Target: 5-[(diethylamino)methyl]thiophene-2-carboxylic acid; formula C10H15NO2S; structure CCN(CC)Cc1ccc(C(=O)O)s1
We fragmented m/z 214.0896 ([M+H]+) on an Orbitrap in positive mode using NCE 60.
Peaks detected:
+++, over 30% | 85.0104 [C4H5S+]	97.0104 [C5H5S+]	113.0053 [C5H5OS+]	141.0003 [C6H5O2S+]
++, 5 to 30% | 44.9792	53.0384 [C4H5+]	68.9791
+, up to 5% | 44.0494 [C2H6N+]	55.0177	72.0805 [C4H10N+]	94.9947 [C5H3S+]
